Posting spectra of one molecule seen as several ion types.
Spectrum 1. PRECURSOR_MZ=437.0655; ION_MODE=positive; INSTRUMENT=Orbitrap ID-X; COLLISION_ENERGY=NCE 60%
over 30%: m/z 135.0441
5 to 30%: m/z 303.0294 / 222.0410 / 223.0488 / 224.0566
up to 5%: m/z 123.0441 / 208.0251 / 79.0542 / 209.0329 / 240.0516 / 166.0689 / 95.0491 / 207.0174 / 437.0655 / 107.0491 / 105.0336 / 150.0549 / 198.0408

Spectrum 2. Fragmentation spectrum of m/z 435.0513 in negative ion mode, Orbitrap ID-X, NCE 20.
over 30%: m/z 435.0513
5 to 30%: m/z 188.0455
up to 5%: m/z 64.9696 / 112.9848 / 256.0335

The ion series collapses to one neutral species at 436.0582 from 437.0655 as [M+H]+; 436.0586 from 435.0513 as [M-H]-.
1. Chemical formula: C19H20N2O4S3
2. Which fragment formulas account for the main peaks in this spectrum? from the [M+H]+ precursor, 224.0566 C11H14NS2+; 222.0410 C11H12NS2+; 208.0251 C10H10NS2+; 135.0441 C8H7O2+; 123.0441 C7H7O2+
3. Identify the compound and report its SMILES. CC(C)(C)c1csc(-c2csc(S(=O)(=O)NCc3ccc4c(c3)OCO4)c2)n1
4. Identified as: N-[(2H-1,3-BENZODIOXOL-5-YL)METHYL]-4-(4-TERT-BUTYL-1,3-THIAZOL-2-YL)THIOPHENE-2-SULFONAMIDE
